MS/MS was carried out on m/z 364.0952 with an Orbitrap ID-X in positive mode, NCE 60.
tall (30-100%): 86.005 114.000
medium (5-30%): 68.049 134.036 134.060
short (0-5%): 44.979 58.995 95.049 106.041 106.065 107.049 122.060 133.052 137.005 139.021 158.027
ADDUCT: [M+H]+
FORMULA: C16H17N3O5S
FRAGMENTS: 158.027 C6H8NO2S+, 139.021 C7H7OS+, 134.060 C8H8NO+, 114.000 C4H4NOS+, 107.049 C7H7O+, 86.005 C3H4NS+, 68.049 C4H6N+, 58.995 C2H3S+
GROUPS: carboxylic acid, amide, lactam, phenol, primary amine, thioether, benzene ring
SMILES: CC1=C(C(=O)O)N2C(=O)C(NC(=O)C(N)c3ccc(O)cc3)C2SC1
NAME: cefadroxil
